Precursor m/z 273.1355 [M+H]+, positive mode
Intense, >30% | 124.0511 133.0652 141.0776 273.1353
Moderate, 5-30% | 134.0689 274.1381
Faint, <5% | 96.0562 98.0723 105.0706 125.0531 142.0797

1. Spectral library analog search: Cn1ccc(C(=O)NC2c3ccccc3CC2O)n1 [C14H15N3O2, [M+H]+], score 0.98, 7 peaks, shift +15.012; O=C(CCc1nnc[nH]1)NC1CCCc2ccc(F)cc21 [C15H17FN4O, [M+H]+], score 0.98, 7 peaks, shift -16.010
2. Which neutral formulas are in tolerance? C11H17FN4O3 (-0.9 ppm), C14H16N4O2 (+3.3 ppm), C6H21ClN8S (-5.9 ppm), C9H17ClN8 (+6.4 ppm); 19 CHNOPSFCl formulas within 10 ppm
3. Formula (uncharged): C14H16N4O2
4. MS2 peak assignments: 141.0776 C5H9N4O+; 133.0652 C9H9O+; 124.0511 C5H6N3O+
5. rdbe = 9
6. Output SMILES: Cn1cc(NC(=O)NC2CCc3c(O)cccc32)cn1
7. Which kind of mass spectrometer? Bruker timsTOF Pro 2
8. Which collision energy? 20 eV
9. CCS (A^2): 169.5
